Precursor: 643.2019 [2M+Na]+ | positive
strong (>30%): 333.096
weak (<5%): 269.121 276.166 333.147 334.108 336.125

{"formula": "C16H14N4O3", "instrument": "Bruker timsTOF Pro 2", "collision_energy": "20 eV", "ccs": "248.7"}
